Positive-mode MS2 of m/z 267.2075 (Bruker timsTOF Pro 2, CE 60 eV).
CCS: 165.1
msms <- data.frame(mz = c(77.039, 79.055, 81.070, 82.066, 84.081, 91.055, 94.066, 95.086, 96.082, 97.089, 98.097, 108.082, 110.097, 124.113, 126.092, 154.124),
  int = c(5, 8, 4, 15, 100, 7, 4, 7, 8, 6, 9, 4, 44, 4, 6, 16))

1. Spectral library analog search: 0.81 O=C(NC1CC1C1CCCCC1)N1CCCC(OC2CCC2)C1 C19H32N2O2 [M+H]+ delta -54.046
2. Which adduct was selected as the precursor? [M+H]+
3. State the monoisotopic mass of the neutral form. 266.1994
4. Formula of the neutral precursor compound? C15H26N2O2
5. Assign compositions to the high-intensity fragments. 154.124 C9H16NO+; 110.097 C7H12N+; 84.081 C5H10N+
6. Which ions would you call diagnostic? 84.081 = tetrahydropyridinium (piperidine type)
7. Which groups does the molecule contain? amide, tertiary amine, piperidine
8. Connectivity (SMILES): O=C(CN1CCCC2COCCC21)N1CCCCC1
